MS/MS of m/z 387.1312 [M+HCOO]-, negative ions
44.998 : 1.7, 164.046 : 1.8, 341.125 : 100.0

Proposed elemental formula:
C17H18N4O4
Annotate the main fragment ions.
341.125 C17H17N4O4-
Observed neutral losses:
CH2O2 (formic acid from the adduct) to 341.125
Give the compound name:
N-[(4-ETHOXYPHENYL)METHYL]-2-{3-METHYL-4-OXO-4H,5H-[1,2]OXAZOLO[5,4-D]PYRIMIDIN-5-YL}ACETAMIDE
Please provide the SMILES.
CCOc1ccc(CNC(=O)Cn2cnc3onc(C)c3c2=O)cc1
Which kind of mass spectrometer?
Orbitrap ID-X
CE:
NCE 15%
